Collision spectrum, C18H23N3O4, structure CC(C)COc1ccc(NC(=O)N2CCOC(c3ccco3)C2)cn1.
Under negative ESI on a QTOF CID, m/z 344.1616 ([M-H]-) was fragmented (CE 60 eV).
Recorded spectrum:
strong (>30%): 108.0330 [C5H4N2O-] 135.0199 [C6H3N2O2-]
medium (5-30%): 66.0354 [C4H4N-] 84.0461 [C4H6NO-] 93.0344 [C6H5O-] 95.0503 [C6H7O-] 120.0448 [C7H6NO-] 147.0563 [C8H7N2O-]
CCS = 195.3
